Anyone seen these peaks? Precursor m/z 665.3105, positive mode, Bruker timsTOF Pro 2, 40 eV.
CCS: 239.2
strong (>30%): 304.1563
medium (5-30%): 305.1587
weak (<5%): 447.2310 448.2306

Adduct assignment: [2M+H]+. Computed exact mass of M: 332.1525. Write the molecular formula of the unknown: C21H20N2O2.
